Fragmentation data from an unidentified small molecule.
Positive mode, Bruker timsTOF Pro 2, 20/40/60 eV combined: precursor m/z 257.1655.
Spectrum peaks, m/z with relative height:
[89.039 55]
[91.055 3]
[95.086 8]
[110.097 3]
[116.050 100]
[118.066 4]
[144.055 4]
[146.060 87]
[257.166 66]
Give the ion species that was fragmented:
[M+H]+
Anyone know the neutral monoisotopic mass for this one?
256.1576
Precursor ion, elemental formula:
C16H21N2O+
Annotate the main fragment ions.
146.060 C9H8NO+; 118.066 C8H8N+; 116.050 C8H6N+; 110.097 C7H12N+; 95.086 C7H11+; 91.055 C7H7+; 89.039 C7H5+
Peak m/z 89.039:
C7H5+
Neutral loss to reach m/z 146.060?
C7H13N
Can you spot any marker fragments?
91.055 = benzyl/tropylium
Best-fit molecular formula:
C16H20N2O
What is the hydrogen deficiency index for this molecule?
8
Identify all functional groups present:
methoxy, tertiary amine, nitrile, benzene ring, pyrrolidine
Give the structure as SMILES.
COc1cc(C#N)ccc1CN1CCCC1C1CC1
Compound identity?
4-[(2-cyclopropylpyrrolidin-1-yl)methyl]-3-methoxybenzonitrile
